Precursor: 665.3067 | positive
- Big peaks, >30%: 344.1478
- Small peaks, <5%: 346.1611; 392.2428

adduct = [2M+Na]+
neutral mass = 321.1590
formula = C18H19N5O
fragments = 344.1478 C18H19N5NaO+
instrument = Bruker timsTOF Pro 2
collision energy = 20 eV
ccs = 251.8
